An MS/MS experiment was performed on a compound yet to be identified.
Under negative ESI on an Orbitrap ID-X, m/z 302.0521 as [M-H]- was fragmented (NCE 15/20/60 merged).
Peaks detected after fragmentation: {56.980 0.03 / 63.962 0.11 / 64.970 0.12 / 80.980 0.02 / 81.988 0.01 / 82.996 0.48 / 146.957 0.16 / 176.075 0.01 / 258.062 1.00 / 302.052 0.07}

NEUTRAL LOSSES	CO2 (carbon dioxide) to 258.062
FORMULA	C12H17NO4S2
SMILES	CC1CCCN(S(=O)(=O)c2csc(C(=O)O)c2)CC1
